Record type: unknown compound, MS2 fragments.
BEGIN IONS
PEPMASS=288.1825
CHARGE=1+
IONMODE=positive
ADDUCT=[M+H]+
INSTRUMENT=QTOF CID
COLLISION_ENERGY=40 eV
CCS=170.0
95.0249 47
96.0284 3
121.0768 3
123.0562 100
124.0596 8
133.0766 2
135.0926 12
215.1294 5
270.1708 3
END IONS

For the [M+H]+ case the neutral comes to 288.1825 - 1.0073 = 287.1752 Da.
Got 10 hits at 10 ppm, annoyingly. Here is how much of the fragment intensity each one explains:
C12H22FN5O2 -1.8 ppm, 89%
C15H21N5O +2.1 ppm, 92%
C13H26N3O2P -3.6 ppm, 89%
The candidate C15H21N5O wins on explained fragment intensity; error +2.1 ppm, RDBE 8.
Sub-formulas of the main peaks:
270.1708 C15H20N5+, loss of water (H2O)
135.0926 C8H11N2+, loss of C7H11N3O
123.0562 C6H7N2O+, loss of C9H15N3
121.0768 C7H9N2+, loss of C8H13N3O
95.0249 C4H3N2O+, loss of C11H19N3
Confirmed: CCn1cc(C(=O)N(C)CC2CCn3ccnc3C2)cn1 (C15H21N5O).
